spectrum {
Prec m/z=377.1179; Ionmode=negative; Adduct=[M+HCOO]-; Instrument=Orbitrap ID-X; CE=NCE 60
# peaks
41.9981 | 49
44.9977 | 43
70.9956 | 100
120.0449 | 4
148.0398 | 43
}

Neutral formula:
C17H20N2O3S
Can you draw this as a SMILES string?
Cc1nc(C2CCCOC2)sc1C(=O)NCc1cccc(O)c1
Name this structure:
N-[(3-hydroxyphenyl)methyl]-4-methyl-2-(oxan-3-yl)-1,3-thiazole-5-carboxamide
